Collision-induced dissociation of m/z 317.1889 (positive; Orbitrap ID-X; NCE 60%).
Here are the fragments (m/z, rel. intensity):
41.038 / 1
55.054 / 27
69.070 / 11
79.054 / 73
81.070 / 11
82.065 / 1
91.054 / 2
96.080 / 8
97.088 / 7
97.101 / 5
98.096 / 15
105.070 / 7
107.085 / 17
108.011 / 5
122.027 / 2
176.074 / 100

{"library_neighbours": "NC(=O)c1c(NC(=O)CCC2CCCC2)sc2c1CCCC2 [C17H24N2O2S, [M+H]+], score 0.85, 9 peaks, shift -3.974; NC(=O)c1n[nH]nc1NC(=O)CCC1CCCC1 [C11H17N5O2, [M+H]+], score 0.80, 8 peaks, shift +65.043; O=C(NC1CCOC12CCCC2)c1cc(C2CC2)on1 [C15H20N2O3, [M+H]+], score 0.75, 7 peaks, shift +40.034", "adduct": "[M+H]+", "formula": "C15H28N2O3S", "fragments": "176.074 C7H14NO2S+; 107.085 C8H11+; 98.096 C6H12N+; 79.054 C6H7+; 55.054 C4H7+", "smiles": "CS(=O)(=O)N1CCC(CNC(=O)CCC2CCCC2)CC1"}
